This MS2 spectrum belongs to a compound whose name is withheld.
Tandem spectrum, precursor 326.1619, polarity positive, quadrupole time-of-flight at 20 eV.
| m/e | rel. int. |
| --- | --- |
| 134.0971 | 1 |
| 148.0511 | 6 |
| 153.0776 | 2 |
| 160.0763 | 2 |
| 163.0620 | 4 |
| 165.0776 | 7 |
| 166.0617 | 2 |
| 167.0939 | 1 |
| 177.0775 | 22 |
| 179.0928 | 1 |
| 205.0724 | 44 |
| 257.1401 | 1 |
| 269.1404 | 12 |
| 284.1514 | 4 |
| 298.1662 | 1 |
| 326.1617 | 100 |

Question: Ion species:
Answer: [M+H]+
Question: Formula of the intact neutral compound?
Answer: C17H19N5O2
Question: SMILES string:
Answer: Cc1cccc(NC(=O)CN(C)c2ncnc3onc(C)c23)c1C
